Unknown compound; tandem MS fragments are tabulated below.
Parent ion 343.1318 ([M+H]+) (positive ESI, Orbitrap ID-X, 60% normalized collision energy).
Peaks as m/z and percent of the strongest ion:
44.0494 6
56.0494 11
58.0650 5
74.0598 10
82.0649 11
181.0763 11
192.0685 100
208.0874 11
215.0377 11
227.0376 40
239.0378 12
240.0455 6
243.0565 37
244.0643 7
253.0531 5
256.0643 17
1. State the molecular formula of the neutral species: C18H19ClN4O
2. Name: Clozapine N-oxide
3. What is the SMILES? C[N+]1([O-])CCN(C2=Nc3cc(Cl)ccc3Nc3ccccc32)CC1
